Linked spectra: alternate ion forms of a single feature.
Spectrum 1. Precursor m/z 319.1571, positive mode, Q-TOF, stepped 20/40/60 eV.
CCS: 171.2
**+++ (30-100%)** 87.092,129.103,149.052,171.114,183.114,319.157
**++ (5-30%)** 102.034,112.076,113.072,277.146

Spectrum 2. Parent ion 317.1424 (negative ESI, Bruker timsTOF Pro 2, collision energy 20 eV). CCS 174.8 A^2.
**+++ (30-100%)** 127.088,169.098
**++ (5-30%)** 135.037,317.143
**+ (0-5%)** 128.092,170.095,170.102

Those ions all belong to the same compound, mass 318.1498 from 319.1571 as [M+H]+, 318.1497 from 317.1424 as [M-H]-.
Formula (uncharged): C16H19FN4O2. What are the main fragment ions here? from the [M+H]+ precursor, 183.114 C9H15N2O2+, 171.114 C8H15N2O2+, 149.052 C8H6FN2+, 129.103 C6H13N2O+, 87.092 C4H11N2+. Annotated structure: CC(=O)N1CCN(C(=O)CCNc2ccc(C#N)cc2F)CC1.
